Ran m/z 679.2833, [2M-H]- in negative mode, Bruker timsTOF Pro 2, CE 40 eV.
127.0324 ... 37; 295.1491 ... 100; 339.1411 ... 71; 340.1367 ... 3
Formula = C16H24N2O4S
Rdbe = 6
Groups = carboxylic acid, amide, alcohol, thiazole, long alkyl chain
Smiles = Cc1sc(CNC(=O)C(O)C2CCCCCCC2)nc1C(=O)O
